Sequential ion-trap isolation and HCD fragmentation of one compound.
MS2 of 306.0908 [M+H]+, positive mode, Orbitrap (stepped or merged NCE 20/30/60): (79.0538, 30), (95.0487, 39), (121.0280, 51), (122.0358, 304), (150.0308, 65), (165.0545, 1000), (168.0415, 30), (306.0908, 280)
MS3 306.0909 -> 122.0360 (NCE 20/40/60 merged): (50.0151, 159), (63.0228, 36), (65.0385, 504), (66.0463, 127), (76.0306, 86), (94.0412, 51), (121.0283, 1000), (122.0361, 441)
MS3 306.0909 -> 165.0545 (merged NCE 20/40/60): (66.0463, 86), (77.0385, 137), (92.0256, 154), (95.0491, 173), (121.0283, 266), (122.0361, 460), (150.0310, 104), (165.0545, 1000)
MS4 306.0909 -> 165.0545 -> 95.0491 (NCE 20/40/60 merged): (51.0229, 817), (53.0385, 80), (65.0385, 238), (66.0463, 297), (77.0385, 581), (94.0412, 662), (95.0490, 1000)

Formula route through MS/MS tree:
C14H16N3O3S+ -(C7H10N3OS)-> C7H6O2+
C14H16N3O3S+ -(C5H7N3S)-> C9H9O3+ -(C3H2O2)-> C6H7O+
What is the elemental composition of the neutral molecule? C14H15N3O3S
Proposed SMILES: COc1cccc(C(=O)Nc2nnc(C3CC3)s2)c1OC
